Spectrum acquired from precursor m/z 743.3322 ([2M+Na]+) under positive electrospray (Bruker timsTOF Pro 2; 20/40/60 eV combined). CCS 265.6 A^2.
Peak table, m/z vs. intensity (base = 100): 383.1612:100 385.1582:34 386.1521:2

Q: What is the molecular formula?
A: C19H25ClN4O
Q: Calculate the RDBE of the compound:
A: 9
